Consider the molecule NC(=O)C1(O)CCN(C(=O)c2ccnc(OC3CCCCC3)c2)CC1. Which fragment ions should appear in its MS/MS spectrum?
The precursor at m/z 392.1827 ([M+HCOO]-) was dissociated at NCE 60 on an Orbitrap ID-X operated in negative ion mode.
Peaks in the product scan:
m/z,интенсивность
41.9981,0.70
44.9977,1.00
94.0291,0.08
219.1131,0.38
